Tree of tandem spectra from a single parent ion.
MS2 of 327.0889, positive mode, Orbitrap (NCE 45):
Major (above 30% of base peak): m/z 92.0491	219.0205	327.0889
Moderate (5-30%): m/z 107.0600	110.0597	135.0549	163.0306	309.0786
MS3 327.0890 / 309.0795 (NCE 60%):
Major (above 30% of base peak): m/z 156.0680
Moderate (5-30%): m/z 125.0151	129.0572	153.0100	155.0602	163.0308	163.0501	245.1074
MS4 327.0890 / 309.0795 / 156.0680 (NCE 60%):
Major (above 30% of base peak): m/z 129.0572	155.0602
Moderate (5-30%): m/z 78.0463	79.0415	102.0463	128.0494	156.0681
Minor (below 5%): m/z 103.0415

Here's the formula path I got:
C18H16ClN2O2+, minus H2O gives C18H14ClN2O+, minus C8H6ClO gives C10H8N2+
Adduct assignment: [M+H]+. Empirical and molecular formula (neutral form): C18H15ClN2O2. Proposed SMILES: Cc1ccc(-c2ccc(C(=O)NCc3cccnc3)o2)cc1Cl.
